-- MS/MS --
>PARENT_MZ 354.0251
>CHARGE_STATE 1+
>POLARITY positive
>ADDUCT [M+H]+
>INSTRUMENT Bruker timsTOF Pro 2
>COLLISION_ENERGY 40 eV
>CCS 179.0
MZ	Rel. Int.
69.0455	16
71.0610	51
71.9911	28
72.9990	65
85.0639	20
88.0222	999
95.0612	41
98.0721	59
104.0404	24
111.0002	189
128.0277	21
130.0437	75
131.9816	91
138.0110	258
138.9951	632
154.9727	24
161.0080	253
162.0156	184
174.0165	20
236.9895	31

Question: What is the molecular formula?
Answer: C13H12ClN5OS2
Question: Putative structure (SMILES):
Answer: CN(C)c1nnc(SCc2noc(-c3ccc(Cl)cc3)n2)s1
